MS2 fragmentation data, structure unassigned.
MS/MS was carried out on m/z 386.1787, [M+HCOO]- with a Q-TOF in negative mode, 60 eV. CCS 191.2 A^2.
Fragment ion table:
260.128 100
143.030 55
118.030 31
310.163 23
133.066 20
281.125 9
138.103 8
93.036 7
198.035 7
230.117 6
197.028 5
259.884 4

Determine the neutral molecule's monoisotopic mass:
341.1803
Write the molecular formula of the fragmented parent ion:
C19H26F2NO5-
Identify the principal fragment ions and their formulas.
310.163 C17H22F2NO2-, 260.128 C15H18NO3-, 230.117 C14H16NO2-
Formula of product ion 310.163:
C17H22F2NO2-
Which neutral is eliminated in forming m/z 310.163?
C2H4O3
What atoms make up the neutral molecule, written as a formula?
C18H25F2NO3
rdbe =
6
What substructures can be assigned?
amide, benzene ring
Enter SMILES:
CCC(NC(=O)C(C)C1CCOCC1)c1ccc(OC(F)F)cc1
